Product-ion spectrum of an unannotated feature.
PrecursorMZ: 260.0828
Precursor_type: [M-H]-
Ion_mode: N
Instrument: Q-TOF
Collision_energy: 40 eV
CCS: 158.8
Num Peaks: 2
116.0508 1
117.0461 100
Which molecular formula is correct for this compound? C16H11N3O. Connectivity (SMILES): N#Cc1ccccc1NC(=O)c1c[nH]c2ccccc12.
